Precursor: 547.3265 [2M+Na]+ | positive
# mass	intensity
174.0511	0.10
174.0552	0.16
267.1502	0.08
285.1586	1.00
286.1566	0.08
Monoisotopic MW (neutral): 262.1681
Molecular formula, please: C15H22N2O2
Major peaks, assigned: 174.0552 C10H8NO2+
Translate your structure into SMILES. CCc1cccc(C(=O)NC(CO)C2CCCC2)n1
Instrument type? Bruker timsTOF Pro 2
CE: 60 eV
CCS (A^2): 246.9
